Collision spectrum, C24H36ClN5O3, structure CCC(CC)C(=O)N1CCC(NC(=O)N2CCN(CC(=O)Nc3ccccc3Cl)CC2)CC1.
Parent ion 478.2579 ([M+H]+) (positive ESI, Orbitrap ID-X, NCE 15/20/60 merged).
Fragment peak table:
{"mz": [44.0493,56.0492,70.0648,71.0851,73.0644,99.0913,125.0704,254.1053],
 "intensity": [3,9,11,2,3,73,3,100]}
